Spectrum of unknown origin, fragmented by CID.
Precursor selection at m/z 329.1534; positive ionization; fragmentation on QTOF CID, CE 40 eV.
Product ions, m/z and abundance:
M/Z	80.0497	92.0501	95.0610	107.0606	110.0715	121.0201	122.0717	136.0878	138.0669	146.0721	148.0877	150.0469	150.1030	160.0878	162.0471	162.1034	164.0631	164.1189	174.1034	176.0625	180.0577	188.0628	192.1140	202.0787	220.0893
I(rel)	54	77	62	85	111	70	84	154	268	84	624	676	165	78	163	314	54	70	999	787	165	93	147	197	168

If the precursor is [M+H]+, then M = 329.1534 - 1.0073 = 328.1461 Da.
Accurate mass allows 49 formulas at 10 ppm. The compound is C16H17FN6O (+4.1 ppm, 11 rings plus double bonds).
Assign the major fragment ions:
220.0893 C11H11FN3O+, loss of C5H7N3
202.0787 C11H9FN3+, loss of C5H9N3O
176.0625 C9H7FN3+, loss of C7H11N3O
150.0469 C7H5FN3+, loss of C9H13N3O
138.0669 C6H8N3O+, loss of C10H10FN3
The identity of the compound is N#Cc1cnc(NCC2CCC(c3nc(C4CC4)n[nH]3)O2)c(F)c1, formula C16H17FN6O.
Remember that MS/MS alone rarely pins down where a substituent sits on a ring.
